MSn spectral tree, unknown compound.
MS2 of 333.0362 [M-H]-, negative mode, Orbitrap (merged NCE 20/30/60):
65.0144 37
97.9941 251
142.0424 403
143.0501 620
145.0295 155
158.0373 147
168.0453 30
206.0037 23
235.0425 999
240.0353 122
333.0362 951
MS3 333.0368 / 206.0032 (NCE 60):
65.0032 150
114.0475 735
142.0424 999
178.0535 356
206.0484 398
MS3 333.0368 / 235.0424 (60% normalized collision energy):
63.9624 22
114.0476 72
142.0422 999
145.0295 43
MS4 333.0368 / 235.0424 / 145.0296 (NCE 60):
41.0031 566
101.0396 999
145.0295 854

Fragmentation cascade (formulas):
C15H13N2O3S2-, minus C5H7N2S gives C10H6O3S-
C15H13N2O3S2-, minus C3H2N2S gives C12H11O3S-
{"formula": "C15H14N2O3S2", "smiles": "CCOc1ccc(S(=O)(=O)Nc2nccs2)c2ccccc12", "name": "4-ethoxy-N-(1,3-thiazol-2-yl)-1-naphthalenesulfonamide"}
